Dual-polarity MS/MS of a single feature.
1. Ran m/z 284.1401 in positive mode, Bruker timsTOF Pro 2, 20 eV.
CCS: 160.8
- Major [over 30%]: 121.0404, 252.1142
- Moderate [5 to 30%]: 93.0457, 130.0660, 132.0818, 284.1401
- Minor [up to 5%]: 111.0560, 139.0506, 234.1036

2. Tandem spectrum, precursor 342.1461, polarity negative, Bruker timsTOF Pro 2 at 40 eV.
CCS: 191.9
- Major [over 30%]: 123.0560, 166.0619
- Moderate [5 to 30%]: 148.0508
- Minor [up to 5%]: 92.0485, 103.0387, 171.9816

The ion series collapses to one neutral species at 283.1328 from 284.1401 as [M+H]+, 283.1322 from 342.1461 as [M+CH3COO]-.
formula: C16H17N3O2
fragments: from the [M+H]+ precursor, 252.1142 C15H14N3O+, 132.0818 C9H10N+, 130.0660 C9H8N+, 121.0404 C6H5N2O+, 93.0457 C5H5N2+
smiles: COC1Cc2ccccc2N(C(=O)c2cnc(C)cn2)C1
name: 3-methoxy-1-(5-methylpyrazine-2-carbonyl)-1,2,3,4-tetrahydroquinoline
